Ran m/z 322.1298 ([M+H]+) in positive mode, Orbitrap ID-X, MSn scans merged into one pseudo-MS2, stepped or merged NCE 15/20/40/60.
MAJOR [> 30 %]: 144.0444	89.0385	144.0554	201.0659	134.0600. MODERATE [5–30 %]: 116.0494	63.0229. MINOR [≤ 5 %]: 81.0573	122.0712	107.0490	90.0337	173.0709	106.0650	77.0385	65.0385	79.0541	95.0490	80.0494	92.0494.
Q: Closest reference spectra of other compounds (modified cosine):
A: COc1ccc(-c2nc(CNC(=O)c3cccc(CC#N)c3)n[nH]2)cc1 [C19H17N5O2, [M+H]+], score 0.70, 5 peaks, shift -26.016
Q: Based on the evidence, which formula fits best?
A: C17H15N5O2
Q: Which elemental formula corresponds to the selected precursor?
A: C17H16N5O2+
Q: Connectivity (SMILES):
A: Cn1cccc1-c1noc(CNC(=O)c2ccc3[nH]ccc3c2)n1
